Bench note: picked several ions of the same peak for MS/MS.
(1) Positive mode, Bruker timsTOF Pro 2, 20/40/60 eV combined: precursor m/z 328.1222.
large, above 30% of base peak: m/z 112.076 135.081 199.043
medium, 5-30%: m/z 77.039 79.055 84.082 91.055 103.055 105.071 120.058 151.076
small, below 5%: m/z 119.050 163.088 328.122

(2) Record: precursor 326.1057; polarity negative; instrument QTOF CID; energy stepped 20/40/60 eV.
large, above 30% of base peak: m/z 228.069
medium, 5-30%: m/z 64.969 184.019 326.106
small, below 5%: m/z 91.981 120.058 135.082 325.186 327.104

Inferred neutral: 327.1149 from 328.1222 as [M+H]+; 327.1130 from 326.1057 as [M-H]-
State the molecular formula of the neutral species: C15H21NO5S
Fragment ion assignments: from the [M-H]- precursor, 228.069 C10H14NO3S-; 64.969 HO2S-
Report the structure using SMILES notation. COc1cc(C)c(S(=O)(=O)N(C)C2CC(C(=O)O)C2)c(C)c1
